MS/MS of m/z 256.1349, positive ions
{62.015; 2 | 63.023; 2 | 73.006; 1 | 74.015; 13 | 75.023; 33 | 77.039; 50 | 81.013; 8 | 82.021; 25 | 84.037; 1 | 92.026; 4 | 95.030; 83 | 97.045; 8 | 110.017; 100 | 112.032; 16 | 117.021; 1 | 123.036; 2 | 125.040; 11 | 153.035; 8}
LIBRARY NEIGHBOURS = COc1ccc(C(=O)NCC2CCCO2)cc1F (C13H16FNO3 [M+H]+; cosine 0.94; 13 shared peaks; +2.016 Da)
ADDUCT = [M+H]+
CANDIDATE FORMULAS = C13H18FNO3 (+2.2 ppm), C8H22ClN5S (-3.2 ppm), C8H19ClFN5O (+5.5 ppm), C13H21NO2S (-6.6 ppm); 16 CHNOPSFCl formulas within 10 ppm
FORMULA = C13H18FNO3
PRECURSOR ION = C13H19FNO3+
DIAGNOSTIC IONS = 77.039 = phenyl
RDBE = 5
NAME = 2-fluoro-N-[(2S)-1-hydroxy-3-methylbutan-2-yl]-3-methoxybenzamide
SMILES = COc1cccc(C(=O)NC(CO)C(C)C)c1F
INSTRUMENT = Bruker timsTOF Pro 2
COLLISION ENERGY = 60 eV
CCS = 155.5
